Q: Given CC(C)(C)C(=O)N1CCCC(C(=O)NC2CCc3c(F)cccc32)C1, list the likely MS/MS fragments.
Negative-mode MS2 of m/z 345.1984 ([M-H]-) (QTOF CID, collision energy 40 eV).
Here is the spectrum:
peak,M/Z,rel. int.,label
1,100.0766,0.03,C5H10NO-
2,126.0914,0.51,C7H12NO-
3,133.0472,1.00,C9H6F-
4,148.0626,0.06,C8H8N2O-
5,168.1386,0.33,C10H18NO-
6,211.1427,0.11,
7,232.1124,0.11,
8,345.1998,0.15,C20H26FN2O2-
